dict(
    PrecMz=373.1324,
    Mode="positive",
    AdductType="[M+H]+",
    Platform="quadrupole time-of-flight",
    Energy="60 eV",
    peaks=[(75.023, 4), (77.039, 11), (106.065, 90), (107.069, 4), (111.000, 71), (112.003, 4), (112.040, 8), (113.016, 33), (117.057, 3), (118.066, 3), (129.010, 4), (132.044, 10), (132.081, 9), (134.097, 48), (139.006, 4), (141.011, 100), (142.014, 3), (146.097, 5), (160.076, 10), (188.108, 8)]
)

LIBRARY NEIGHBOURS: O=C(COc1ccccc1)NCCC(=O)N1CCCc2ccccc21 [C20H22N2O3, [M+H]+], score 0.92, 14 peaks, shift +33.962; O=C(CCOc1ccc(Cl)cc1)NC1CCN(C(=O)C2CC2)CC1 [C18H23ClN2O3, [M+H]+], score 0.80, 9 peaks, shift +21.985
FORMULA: C20H21ClN2O3
FRAGMENTS: 160.076 C10H10NO+; 141.011 C7H6ClO+; 134.097 C9H12N+; 132.044 C8H6NO+; 113.016 C6H6Cl+; 111.000 C6H4Cl+; 106.065 C7H8N+; 77.039 C6H5+
DIAGNOSTIC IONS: 77.039 = phenyl
SMILES: O=C(COc1cccc(Cl)c1)NCCC(=O)N1CCCc2ccccc21
NAME: 2-(3-chlorophenoxy)-N-[3-oxo-3-(1,2,3,4-tetrahydroquinolin-1-yl)propyl]acetamide
